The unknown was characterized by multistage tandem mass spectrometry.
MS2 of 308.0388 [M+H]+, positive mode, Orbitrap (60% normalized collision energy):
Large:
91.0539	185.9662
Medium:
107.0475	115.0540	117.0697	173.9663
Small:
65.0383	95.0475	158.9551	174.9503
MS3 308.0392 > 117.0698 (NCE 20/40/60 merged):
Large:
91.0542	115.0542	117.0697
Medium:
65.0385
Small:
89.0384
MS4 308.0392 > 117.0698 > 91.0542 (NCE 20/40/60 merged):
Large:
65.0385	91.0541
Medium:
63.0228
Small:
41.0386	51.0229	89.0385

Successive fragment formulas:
C13H15BrN3O+ -(C4H6BrN3O)-> C9H9+ -(C2H2)-> C7H7+
FORMULA	C13H14BrN3O
NAME	1-[(5-Bromopyrimidin-2-yl)amino]-3-phenylpropan-2-ol
SMILES	N(CC(O)Cc1ccccc1)c1ncc(Br)cn1
